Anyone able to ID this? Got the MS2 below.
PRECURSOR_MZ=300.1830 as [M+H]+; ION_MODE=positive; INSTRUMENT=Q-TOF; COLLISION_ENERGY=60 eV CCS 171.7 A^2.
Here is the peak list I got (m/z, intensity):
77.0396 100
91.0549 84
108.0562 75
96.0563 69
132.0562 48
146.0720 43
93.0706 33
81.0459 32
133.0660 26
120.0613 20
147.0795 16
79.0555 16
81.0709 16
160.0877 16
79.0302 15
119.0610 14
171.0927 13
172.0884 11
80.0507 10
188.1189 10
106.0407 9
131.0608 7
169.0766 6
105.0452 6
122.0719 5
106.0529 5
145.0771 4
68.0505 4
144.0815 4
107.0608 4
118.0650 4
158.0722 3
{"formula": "C16H21N5O", "smiles": "CC(C)c1noc(C23CCCC2CN(c2cccnn2)C3)n1"}
